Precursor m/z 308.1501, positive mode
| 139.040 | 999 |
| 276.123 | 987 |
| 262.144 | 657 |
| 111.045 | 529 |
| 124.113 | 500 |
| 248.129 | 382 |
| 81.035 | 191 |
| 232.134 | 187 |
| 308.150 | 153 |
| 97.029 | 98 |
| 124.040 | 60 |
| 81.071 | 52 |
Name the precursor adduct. [M+H]+
Elemental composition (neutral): C16H21NO5
List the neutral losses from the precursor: CH4O (methanol) to 276.123, CH2O2 (formic acid (or H2O + CO)) to 262.144
SMILES: COCc1ccc(C(=O)N2C(C(=O)O)CC3CCCCC32)o1
Which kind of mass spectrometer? Bruker timsTOF Pro 2
Energy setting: stepped 20/40/60 eV
CCS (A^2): 169.6
